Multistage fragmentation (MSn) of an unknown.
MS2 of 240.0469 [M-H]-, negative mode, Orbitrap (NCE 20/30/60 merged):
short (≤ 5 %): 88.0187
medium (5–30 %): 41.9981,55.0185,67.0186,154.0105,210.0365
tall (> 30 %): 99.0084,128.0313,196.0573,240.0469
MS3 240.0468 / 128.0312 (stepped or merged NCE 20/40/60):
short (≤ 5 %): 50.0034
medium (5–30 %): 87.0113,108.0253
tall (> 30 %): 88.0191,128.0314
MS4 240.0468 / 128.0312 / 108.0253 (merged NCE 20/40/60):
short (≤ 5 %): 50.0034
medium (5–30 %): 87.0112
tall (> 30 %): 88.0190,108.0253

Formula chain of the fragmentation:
C11H8F2NO3-, minus C5H4O3 gives C6H4F2N-, minus FH gives C6H3FN-
From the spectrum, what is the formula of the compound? C11H9F2NO3. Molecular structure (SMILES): O=C(O)C1CC(=O)N(c2ccc(F)c(F)c2)C1.
